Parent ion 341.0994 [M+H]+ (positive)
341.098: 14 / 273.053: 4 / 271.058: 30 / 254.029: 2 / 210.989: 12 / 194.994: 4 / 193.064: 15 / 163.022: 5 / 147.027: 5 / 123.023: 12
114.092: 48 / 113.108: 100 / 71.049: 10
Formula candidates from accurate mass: C15H20N2O3S2 (+1.7 ppm), C15H20F4S2 (-6.3 ppm), C9H17ClN6O6 (+6.8 ppm); 94 CHNOPSFCl formulas within 10 ppm. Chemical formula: C15H20N2O3S2. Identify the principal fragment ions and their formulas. 271.058 C11H15N2O2S2+; 210.989 C9H7O2S2+; 193.064 C6H13N2O3S+; 114.092 C6H12NO+; 113.108 C6H13N2+. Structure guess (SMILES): Cc1sc2ccccc2c1S(=O)(=O)NCCNC(=O)C(C)C. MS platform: Bruker timsTOF Pro 2. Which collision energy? 20 eV. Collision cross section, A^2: 177.2.
